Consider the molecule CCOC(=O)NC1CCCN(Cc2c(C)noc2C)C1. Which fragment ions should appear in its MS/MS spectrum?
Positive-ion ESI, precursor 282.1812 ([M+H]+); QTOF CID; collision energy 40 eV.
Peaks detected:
Peak m/z: 68.051; 82.066; 84.082; 110.061; 125.071; 173.129
RA: 28; 3; 42; 100; 2; 10
ion: C4H6N+; C5H8N+; C5H10N+; C6H8NO+; C6H9N2O+; C8H17N2O2+
Collision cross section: 170.8
